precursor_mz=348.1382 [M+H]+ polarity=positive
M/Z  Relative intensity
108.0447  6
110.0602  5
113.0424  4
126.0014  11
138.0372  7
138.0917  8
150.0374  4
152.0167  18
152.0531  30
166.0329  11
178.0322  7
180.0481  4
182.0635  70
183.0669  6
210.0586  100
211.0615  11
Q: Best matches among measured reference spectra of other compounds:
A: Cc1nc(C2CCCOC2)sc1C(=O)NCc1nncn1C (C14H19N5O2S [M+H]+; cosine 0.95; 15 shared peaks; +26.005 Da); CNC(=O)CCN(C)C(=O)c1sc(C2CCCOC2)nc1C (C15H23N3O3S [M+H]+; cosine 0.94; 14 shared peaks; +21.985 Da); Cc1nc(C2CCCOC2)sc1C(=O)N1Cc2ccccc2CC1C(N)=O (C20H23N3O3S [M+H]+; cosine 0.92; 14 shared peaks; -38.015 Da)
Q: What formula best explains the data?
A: C17H21N3O3S
Q: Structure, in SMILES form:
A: Cc1nc(C2CCCOC2)sc1C(=O)N(C)Cc1cccc(=O)[nH]1
Q: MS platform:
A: Bruker timsTOF Pro 2
Q: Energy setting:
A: 40 eV
Q: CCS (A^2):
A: 188.0
